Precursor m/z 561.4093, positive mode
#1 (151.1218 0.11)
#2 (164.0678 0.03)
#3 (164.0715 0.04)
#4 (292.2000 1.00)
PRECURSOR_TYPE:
[2M+Na]+
Neutral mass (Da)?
269.2103
Best-fit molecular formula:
C14H27N3O2
Enter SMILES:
CC(NC(=O)N1CCC(CN(C)C)C1)C1CCOC1
MS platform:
Bruker timsTOF Pro 2
Which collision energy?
20/40/60 eV combined
Collision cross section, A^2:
245.7
